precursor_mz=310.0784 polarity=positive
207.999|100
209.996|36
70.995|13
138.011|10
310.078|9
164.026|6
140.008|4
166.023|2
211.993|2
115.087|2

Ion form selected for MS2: [M+H]+. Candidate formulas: C8H15ClF3N3O4 (+2.6 ppm), C14H16ClN3OS (+2.8 ppm), C15H17ClNO2P (+8.3 ppm), C11H12ClN7O2 (-9.6 ppm); 61 CHNOPSFCl formulas within 10 ppm. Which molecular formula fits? C14H16ClN3OS. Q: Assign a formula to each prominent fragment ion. 207.999 C10H7ClNS+. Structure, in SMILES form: CN(C)CC(=O)NCc1cnc(-c2ccc(Cl)cc2)s1. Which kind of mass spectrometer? Bruker timsTOF Pro 2. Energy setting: stepped 20/40/60 eV. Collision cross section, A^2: 183.2.
